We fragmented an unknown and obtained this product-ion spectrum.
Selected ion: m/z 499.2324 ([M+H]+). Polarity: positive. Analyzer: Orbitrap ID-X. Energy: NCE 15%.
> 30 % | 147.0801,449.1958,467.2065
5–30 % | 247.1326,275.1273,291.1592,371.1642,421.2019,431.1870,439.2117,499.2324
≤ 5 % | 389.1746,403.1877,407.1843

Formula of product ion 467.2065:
C27H31O7+
What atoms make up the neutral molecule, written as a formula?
C28H34O8
Rings/DBs:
12
What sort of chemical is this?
Triterpenoids
To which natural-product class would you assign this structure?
Terpenoids > Triterpenoids > Limonoids
Elucidated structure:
C12C(O)C3OC4CC(c5ccoc5)C(C)=C4C3(C)C(CC(=O)OC)C1(C)C(=O)C=CC2(C)C(=O)OC
Identify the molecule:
Deacetylnimbin
Name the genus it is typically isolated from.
Azadirachta
